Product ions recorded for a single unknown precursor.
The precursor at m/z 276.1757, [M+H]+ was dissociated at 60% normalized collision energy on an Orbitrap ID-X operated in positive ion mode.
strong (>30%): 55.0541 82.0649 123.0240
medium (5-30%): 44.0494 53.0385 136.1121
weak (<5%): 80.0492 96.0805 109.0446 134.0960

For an [M+H]+ ion, the uncharged species has mass 276.1757 - 1.0073 = 275.1684 Da.
Candidates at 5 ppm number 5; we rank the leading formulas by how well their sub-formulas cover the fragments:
C17H22FNO -0.4 ppm, 100%
C20H21N +3.7 ppm, 81%
C14H23F2NO2 -4.6 ppm, 80%
Under C17H22FNO, m/z 123.0240 reads as C7H4FO+; under C20H21N it has no valid formula.
C17H22FNO accounts for the largest share of fragment intensity and is selected (-0.4 ppm, RDBE 7).
With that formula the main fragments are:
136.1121 C9H14N+, loss of C8H9FO
123.0240 C7H4FO+, loss of C10H19N
82.0649 C5H8N+, loss of C12H15FO
55.0541 C4H7+, loss of C13H16FNO
44.0494 C2H6N+, loss of C15H17FO
Likely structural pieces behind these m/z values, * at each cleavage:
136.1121 *C1CCN(CC2CC2)CC1
123.0240 *C(=O)c1ccc(F)cc1
55.0541 *CC1CC1
The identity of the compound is O=C(CC1CCN(CC2CC2)CC1)c1ccc(F)cc1, formula C17H22FNO.
To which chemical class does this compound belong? Organic oxygen compounds > Organooxygen compounds > Carbonyl compounds
